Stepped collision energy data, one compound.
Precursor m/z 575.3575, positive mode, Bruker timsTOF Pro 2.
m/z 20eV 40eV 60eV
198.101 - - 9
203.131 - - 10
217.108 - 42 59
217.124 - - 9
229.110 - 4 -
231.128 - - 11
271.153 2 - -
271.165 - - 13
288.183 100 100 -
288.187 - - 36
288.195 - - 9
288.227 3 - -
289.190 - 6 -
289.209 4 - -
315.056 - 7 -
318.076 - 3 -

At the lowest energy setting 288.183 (C15H22N5O+) is the base peak; at the highest, 217.108 (C11H13N4O+) is.
Q: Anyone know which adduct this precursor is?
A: [2M+H]+
Q: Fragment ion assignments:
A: 288.183 C15H22N5O+, 217.108 C11H13N4O+, 203.131 C11H15N4+
Q: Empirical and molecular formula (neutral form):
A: C15H21N5O
Q: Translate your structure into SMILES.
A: Cc1cc(C(=O)N2CCNC(C)(C)C2)c2cnn(C)c2n1
Q: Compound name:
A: 1-{1,6-dimethyl-1H-pyrazolo[3,4-b]pyridine-4-carbonyl}-3,3-dimethylpiperazine
